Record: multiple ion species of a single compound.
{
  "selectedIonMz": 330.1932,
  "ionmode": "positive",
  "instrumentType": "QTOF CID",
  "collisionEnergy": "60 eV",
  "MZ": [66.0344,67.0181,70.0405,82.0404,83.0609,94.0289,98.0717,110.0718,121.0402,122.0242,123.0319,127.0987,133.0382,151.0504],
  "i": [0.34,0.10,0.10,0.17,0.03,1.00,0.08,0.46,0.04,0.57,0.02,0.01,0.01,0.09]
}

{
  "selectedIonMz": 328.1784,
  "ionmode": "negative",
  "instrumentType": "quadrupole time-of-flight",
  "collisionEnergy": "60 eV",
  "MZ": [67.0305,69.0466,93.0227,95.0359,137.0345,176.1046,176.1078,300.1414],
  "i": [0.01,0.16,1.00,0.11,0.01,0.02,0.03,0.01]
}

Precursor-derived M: 329.1859 from 330.1932 as [M+H]+; 329.1857 from 328.1784 as [M-H]-.
What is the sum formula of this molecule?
C17H23N5O2
Write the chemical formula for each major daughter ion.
from the [M+H]+ precursor, 122.0242 C6H4NO2+; 110.0718 C5H8N3+; 94.0289 C5H4NO+; 82.0404 C3H4N3+; 66.0344 C4H4N+
Elucidated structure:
CCn1cnnc1CNC(=O)c1ccnc(OC2CCCCC2)c1
Identify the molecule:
2-(cyclohexyloxy)-N-[(4-ethyl-4H-1,2,4-triazol-3-yl)methyl]pyridine-4-carboxamide
